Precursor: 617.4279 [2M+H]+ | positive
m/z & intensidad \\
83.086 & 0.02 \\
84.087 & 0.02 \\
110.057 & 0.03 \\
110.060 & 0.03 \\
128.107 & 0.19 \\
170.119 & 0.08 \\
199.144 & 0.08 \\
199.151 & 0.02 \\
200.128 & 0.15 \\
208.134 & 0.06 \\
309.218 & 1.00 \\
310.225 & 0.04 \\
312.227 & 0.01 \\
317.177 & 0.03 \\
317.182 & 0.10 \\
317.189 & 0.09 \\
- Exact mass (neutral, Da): 308.2100
- Proposed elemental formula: C17H28N2O3
- Assign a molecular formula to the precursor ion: C34H57N4O6+
- Suggested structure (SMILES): C(=O)(C1CN(C(=O)C2CCCCC2)C1)N1CCC(CCO)C1
- Instrument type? Bruker timsTOF Pro 2
- Collision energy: 20/40/60 eV combined
